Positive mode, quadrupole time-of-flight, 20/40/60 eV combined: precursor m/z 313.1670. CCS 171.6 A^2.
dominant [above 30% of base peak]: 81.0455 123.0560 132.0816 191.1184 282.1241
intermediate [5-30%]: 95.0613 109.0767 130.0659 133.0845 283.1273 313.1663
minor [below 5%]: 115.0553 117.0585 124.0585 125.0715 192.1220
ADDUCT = [M+H]+
NEUTRAL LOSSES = CH5N (methylamine) to 282.1241
FORMULA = C17H20N4O2
GROUPS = amide, benzene ring, imidazole
SMILES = CNC(=O)C1Cc2ccccc2CN1C(=O)CCc1c[nH]cn1
